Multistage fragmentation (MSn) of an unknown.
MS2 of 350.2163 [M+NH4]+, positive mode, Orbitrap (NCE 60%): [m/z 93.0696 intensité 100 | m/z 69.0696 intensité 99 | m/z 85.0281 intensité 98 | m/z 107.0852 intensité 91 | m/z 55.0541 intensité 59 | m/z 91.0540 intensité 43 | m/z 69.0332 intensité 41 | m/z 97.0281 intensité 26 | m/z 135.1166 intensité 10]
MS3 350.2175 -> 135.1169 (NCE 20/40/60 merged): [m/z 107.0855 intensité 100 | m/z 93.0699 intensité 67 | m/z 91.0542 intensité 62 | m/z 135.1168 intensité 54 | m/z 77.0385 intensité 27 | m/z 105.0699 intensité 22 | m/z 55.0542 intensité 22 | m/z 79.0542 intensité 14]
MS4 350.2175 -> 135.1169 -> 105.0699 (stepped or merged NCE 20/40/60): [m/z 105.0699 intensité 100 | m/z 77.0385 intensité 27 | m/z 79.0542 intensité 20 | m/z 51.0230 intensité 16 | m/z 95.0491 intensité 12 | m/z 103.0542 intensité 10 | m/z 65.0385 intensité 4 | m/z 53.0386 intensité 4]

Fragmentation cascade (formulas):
C16H32NO7+ -(C6H17NO7)-> C10H15+ -(C2H6)-> C8H9+
Determine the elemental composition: C16H28O7. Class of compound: Lipids and lipid-like molecules > Prenol lipids > Terpene glycosides. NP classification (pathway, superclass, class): Terpenoids / Monoterpenoids. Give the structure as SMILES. CC(C)=CCC(O)C(C)=CCOC1OC(CO)C(O)C(O)C1O. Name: Rosiridin. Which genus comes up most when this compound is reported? Rhodiola.
